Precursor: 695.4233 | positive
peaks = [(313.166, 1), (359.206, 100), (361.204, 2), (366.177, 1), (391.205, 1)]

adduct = [2M+Na]+
neutral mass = 336.2161
formula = C17H28N4O3
smiles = CCOC(=O)c1cnn(C2CCN(C(=O)CCC(C)C)CC2)c1N
instrument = Bruker timsTOF Pro 2
collision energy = 40 eV
ccs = 266.4
